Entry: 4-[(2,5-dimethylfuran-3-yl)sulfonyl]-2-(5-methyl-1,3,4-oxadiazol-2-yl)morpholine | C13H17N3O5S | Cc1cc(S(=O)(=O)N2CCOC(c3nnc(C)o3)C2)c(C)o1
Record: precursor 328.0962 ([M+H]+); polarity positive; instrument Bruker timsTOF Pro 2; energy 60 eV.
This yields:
81.0338: 12 C5H5O+ | 85.0398: 22 C3H5N2O+ | 85.0520: 9 C4H7NO+ | 86.0608: 9 C4H8NO+ | 95.0494: 76 C6H7O+ | 96.0447: 9 C5H6NO+ | 96.0568: 33 C4H6N3+ | 111.0446: 100 | 111.0556: 27 C5H7N2O+ | 114.0427: 16 C4H6N2O2+ | 138.0666: 25 C6H8N3O+ | 143.0157: 12 C6H7O2S+
Collision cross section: 169.2
